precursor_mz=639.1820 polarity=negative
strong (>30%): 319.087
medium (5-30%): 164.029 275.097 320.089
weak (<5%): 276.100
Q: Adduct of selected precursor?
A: [2M-H]-
Q: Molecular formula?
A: C14H16N4O3S
Q: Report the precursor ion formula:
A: C28H31N8O6S2-
Q: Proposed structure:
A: Cn1cc(-c2nc(C(=O)N3CCCC(C(=O)O)C3)cs2)cn1
Q: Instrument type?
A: Bruker timsTOF Pro 2
Q: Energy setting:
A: 20/40/60 eV combined
Q: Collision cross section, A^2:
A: 241.6
